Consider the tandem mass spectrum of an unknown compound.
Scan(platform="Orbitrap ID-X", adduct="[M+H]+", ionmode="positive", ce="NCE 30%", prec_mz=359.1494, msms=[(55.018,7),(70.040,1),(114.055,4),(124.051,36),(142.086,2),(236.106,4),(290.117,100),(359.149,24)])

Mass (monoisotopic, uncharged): 358.1423
Assign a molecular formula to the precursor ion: C13H23N6O4S+
m/z 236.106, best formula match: C8H18N3O3S+
What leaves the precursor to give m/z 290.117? C2H3N3
Give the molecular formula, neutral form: C13H22N6O4S
Ring/double-bond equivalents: 6
Structure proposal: O=C(CCn1cncn1)N1CCN(S(=O)(=O)N2CCOCC2)CC1
Assigned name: 4-({4-[3-(1H-1,2,4-triazol-1-yl)propanoyl]-1-piperazinyl}sulfonyl)morpholine
